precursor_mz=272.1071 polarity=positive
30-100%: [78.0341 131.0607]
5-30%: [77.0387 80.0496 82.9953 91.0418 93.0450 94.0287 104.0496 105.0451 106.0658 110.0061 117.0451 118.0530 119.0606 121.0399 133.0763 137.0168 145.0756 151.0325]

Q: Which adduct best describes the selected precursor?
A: [M+H]+
Q: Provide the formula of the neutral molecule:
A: C11H17N3O3S
Q: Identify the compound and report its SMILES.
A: c1ccc(S(N)(=O)=O)c(N2CCCOC(C)C2)n1
Q: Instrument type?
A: Bruker timsTOF Pro 2
Q: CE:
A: 60 eV
Q: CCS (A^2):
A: 154.2
